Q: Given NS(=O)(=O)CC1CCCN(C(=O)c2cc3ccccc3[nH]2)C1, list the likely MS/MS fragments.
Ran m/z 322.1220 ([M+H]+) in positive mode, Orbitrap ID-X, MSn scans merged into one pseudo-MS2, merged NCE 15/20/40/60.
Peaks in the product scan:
strong (>30%): 44.049 81.070 89.038 98.096 144.044 162.058 179.085 223.075 322.122
medium (5-30%): 79.054 116.049 205.064
